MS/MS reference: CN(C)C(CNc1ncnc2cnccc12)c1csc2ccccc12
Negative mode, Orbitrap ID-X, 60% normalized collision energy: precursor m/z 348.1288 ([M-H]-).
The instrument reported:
118.040;36
133.011;37
143.035;34
145.051;100
158.059;30
